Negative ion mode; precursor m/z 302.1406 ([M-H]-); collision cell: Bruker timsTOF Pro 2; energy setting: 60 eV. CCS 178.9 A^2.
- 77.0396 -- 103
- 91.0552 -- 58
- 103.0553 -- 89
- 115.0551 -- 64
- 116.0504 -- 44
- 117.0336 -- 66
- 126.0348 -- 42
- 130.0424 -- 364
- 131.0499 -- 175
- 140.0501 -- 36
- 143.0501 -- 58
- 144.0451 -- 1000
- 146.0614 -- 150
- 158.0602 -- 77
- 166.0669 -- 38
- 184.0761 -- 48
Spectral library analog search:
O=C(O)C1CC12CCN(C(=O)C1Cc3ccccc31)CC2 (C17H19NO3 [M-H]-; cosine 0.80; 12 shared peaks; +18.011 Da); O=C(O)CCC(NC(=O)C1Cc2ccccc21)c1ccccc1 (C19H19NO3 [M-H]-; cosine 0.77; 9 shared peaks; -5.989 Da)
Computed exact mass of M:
303.1471
Formula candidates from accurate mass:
C17H21NO4 (+2.7 ppm), C11H22N5O3P (+6.1 ppm), C17H22ClN3 (-7.7 ppm); 23 CHNOPSFCl formulas within 10 ppm
Give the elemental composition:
C17H21NO4
Product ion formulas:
144.0451 C9H6NO-; 131.0499 C9H7O-; 130.0424 C9H6O-
Proposed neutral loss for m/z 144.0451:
C8H14O3
Write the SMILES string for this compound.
O=C(O)CCN(CC1CCCO1)C(=O)C1Cc2ccccc21
